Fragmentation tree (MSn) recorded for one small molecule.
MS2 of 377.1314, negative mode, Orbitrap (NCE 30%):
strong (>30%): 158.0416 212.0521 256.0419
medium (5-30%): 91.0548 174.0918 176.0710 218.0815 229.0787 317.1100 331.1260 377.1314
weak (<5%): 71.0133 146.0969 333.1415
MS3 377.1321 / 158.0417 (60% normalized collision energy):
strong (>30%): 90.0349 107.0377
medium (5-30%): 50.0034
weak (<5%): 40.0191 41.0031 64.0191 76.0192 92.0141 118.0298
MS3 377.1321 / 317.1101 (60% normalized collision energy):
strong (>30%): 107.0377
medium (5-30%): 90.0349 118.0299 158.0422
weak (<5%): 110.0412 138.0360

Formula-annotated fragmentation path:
C19H19F2N2O4-, minus C2H4O2 gives C17H15F2N2O2-
1. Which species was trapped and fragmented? [M-H]-
2. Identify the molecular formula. C19H20F2N2O4
3. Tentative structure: O=C(CC(NCCc1ccccc1)C(=O)O)Nc1ccc(OC(F)F)cc1
